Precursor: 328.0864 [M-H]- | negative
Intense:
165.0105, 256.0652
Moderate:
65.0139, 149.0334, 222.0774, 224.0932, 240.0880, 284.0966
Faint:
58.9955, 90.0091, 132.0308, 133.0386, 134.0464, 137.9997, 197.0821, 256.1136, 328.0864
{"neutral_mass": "329.0946", "candidate_formulas": "C13H17FN3O4P (-1.2 ppm), C9H17ClF5N3O2 (+2.2 ppm), C15H15N5O2S (-2.9 ppm), C16H21Cl2NO2 (-3.8 ppm), C23H11N3 (-4.9 ppm); 30 CHNOPSFCl formulas within 5 ppm", "formula": "C15H15N5O2S", "precursor_ion": "C15H14N5O2S-", "fragments": "284.0966 C14H14N5S-; 256.0652 C12H10N5S-; 224.0932 C12H10N5-", "smiles": "c12nc(SC(C)C(=O)O)n(Cc3ccccc3)c1ncnc2N", "instrument": "Orbitrap ID-X", "collision_energy": "NCE 15/20/60 merged"}
